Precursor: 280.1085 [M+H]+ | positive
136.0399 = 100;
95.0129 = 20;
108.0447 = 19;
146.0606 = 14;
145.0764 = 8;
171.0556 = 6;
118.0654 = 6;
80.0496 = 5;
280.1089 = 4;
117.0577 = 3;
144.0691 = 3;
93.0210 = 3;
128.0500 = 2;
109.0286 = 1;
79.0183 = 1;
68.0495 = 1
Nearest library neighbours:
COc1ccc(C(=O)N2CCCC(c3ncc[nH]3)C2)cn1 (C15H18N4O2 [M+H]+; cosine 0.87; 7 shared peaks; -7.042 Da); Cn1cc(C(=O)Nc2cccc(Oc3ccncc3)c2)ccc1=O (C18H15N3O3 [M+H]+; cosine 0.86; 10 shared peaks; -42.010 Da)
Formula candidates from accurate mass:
C8H15ClFN7O (+0.6 ppm), C16H13N3O2 (+1.6 ppm), C13H17ClF3N (+3.8 ppm), C8H17N5O4S (+3.9 ppm), C9H10FN9O (+7.1 ppm); 24 CHNOPSFCl formulas within 10 ppm
Give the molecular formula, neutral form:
C16H13N3O2
Composition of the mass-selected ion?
C16H14N3O2+
Product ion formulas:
171.0556 C10H7N2O+, 145.0764 C9H9N2+, 136.0399 C7H6NO2+, 108.0447 C6H6NO+, 80.0496 C5H6N+
What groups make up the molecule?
amide, methoxy, benzene ring, pyridine
What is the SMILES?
COc1ccc(C(=O)Nc2cncc3ccccc23)cn1
Molecule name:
N-(isoquinolin-4-yl)-6-methoxypyridine-3-carboxamide
Instrument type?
Bruker timsTOF Pro 2
CE:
40 eV
Collision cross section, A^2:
167.4
